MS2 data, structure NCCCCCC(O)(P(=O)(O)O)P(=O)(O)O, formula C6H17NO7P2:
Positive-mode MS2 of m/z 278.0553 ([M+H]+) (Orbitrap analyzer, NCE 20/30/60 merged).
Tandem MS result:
strong (>30%): 196.0730 114.0910 79.0538
medium (5-30%): 100.1118 278.0553 69.0694 88.1117 96.0803 97.0644
weak (<5%): 55.0539 81.0695 98.0596 44.0492 163.0514
